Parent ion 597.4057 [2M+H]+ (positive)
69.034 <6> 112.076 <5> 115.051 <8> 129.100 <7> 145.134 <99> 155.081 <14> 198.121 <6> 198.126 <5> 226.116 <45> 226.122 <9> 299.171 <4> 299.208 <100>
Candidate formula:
C14H26N4O3
Ion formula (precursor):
C28H53N8O6+
What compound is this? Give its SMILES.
CCC(C)NC(=O)C(C)NC(=O)NCCNC(=O)C1CC1
Instrument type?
Bruker timsTOF Pro 2
Energy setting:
stepped 20/40/60 eV
